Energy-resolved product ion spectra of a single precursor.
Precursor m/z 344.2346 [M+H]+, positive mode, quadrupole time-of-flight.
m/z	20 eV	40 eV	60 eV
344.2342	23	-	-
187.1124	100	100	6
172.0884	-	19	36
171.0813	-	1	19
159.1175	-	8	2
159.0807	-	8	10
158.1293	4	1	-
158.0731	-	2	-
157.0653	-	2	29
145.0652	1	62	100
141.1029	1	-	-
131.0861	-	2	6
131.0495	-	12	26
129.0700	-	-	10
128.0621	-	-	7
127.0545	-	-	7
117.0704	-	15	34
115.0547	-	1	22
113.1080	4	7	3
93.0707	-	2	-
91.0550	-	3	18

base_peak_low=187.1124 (C13H15O+); base_peak_high=145.0652 (C10H9O+)
1. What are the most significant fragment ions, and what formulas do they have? 187.1124 C13H15O+; 171.0813 C12H11O+; 145.0652 C10H9O+; 131.0495 C9H7O+; 129.0700 C10H9+; 117.0704 C9H9+; 115.0547 C9H7+; 91.0550 C7H7+
2. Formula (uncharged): C20H29N3O2
3. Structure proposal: Cc1c(C(NC(=O)CN2CCN(C)CC2)C(C)C)oc2ccccc12
